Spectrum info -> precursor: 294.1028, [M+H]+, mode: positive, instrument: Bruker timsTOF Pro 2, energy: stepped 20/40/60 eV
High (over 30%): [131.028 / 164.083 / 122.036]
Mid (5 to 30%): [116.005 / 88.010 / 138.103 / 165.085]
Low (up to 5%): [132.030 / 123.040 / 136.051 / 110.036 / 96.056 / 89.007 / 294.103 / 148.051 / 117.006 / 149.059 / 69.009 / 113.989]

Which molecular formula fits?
C12H15N5O2S
Product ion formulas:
164.083 C8H10N3O+; 138.103 C7H12N3+; 136.051 C6H6N3O+; 131.028 C4H7N2OS+; 122.036 C5H4N3O+; 110.036 C4H4N3O+; 88.010 C2H4N2S+
Interpret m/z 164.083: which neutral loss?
C4H6N2OS
Structure, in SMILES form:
COc1cnc(NC(=O)Nc2cc(C3CC3C)n[nH]2)s1
Identify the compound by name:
3-(5-methoxy-1,3-thiazol-2-yl)-1-[3-(2-methylcyclopropyl)-1H-pyrazol-5-yl]urea
